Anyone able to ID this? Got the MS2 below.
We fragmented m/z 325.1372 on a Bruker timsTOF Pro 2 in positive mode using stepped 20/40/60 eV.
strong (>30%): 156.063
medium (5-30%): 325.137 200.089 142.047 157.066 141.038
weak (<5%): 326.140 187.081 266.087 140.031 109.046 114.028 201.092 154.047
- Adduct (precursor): [M+H]+
- Monoisotopic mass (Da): 324.1285
- Loss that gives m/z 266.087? C3H7O
- Best-fit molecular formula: C16H18F2N2O3
- Ring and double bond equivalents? 8
- Report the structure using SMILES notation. OCCCN(Cc1noc2c1COCC2)c1ccc(F)c(F)c1
